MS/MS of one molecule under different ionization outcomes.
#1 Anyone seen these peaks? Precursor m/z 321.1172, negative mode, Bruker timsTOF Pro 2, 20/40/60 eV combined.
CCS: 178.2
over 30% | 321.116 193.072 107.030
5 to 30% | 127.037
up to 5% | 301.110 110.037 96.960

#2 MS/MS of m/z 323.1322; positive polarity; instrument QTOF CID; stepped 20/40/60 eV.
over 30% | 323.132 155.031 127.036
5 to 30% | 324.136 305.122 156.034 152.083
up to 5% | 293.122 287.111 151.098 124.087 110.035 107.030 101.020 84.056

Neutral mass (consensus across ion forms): 322.1245 from 321.1172 as [M-H]-, 322.1249 from 323.1322 as [M+H]+
1. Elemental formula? C15H16F2N4O2
2. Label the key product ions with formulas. from the [M-H]- precursor, 301.110 C15H14FN4O2-, 193.072 C8H9N4O2-, 127.037 C7H5F2-, 110.037 C4H4N3O-, 107.030 C7H4F-
3. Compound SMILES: Cc1n[nH]c(C2OCCC2NC(=O)c2cc(C)c(F)cc2F)n1
